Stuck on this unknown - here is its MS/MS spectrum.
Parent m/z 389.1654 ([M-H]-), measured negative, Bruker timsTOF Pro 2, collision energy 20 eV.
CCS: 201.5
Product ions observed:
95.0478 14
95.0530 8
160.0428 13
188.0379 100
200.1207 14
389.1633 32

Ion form [M-H]-; neutral M computed as 389.1654 + 1.0073 = 390.1727.
formula_candidates=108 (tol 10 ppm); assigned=C19H26N4O3S; error=+0.3 ppm; rdbe=9
Can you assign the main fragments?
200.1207 C12H14N3-, loss of C7H11NO3S
188.0379 C7H10NO3S-, loss of C12H15N3
160.0428 C6H10NO2S-, loss of C13H15N3O
Answer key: 1-[(1,1-dioxo-1lambda6-thian-4-yl)methyl]-3-[4-methyl-1-(1-phenylethyl)-1H-pyrazol-3-yl]urea (C19H26N4O3S); SMILES Cc1cn(C(C)c2ccccc2)nc1NC(=O)NCC1CCS(=O)(=O)CC1
